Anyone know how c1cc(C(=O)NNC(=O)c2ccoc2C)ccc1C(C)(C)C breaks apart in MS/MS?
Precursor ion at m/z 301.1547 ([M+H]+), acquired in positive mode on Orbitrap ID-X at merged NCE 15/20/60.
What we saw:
91.0538 7
105.0695 9
109.0280 19
118.0773 4
146.0723 13
161.0959 100
301.1542 4
